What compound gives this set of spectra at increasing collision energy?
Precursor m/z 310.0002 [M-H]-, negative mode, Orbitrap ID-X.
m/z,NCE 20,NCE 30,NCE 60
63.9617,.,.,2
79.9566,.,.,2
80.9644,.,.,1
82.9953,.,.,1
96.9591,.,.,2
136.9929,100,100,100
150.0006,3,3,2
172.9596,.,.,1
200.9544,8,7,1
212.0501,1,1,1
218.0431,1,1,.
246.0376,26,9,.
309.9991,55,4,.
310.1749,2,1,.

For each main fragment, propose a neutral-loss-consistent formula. 246.0376 C13H9FNOS-; 136.9929 C6H3NOS-. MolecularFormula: C13H10FNO3S2. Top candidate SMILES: O=C1CS(=O)(=O)N(Cc2cccc(F)c2)c2ccsc21.
